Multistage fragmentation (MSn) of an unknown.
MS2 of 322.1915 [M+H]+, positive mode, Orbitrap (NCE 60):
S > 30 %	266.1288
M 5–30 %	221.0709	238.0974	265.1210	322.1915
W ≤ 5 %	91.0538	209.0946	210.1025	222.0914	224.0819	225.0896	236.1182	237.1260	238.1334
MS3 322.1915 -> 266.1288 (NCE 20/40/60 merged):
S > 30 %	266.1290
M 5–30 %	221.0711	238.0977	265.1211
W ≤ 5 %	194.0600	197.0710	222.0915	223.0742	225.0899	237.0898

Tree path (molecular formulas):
C20H24N3O+ -(C4H8)-> C16H16N3O+
1. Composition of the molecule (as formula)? C20H23N3O
2. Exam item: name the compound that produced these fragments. 2-amino-4-(4-butoxyphenyl)-5,6,7,8-tetrahydro-3-quinolinecarbonitrile
3. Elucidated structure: CCCCOc1ccc(-c2c(C#N)c(N)nc3c2CCCC3)cc1
